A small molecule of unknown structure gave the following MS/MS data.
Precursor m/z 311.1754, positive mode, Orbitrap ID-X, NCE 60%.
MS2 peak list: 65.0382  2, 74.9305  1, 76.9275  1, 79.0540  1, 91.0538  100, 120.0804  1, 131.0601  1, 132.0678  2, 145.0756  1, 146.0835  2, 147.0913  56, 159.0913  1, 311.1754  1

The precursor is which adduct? [M+H]+
Identify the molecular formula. C19H22N2O2
Report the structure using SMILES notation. Cc1cc2ncn(CC(O)COCc3ccccc3)c2cc1C
